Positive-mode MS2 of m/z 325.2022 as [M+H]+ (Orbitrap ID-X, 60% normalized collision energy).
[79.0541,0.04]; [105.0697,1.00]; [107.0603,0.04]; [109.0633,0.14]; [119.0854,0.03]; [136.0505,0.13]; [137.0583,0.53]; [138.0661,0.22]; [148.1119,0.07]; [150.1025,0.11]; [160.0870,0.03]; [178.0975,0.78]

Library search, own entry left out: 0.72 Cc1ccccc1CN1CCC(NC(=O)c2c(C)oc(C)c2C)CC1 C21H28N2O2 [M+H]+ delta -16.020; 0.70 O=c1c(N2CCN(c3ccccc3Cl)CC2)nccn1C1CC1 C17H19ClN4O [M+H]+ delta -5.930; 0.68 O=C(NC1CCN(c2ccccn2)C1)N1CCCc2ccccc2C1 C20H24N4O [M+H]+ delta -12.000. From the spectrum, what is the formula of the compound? C19H24N4O. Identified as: 1-cyclopropyl-3-[4-(2-phenylethyl)piperazin-1-yl]-1,2-dihydropyrazin-2-one. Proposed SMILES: O=c1c(N2CCN(CCc3ccccc3)CC2)nccn1C1CC1.
